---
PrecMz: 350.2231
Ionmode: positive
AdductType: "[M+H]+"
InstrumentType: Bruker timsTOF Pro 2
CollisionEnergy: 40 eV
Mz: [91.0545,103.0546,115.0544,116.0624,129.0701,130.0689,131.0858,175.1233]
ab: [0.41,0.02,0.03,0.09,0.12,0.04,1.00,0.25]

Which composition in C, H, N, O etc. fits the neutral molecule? C22H27N3O
Note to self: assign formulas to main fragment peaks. 175.1233 C11H15N2+; 131.0858 C10H11+; 129.0701 C10H9+; 116.0624 C9H8+; 91.0545 C7H7+
Are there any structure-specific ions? 91.0545 = benzyl/tropylium
What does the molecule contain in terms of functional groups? amide; tertiary amine; benzene ring; pyridine; pyrrolidine
2D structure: O=C(CN1CCC(Cc2ccncc2)C1)NC(c1ccccc1)C1CC1
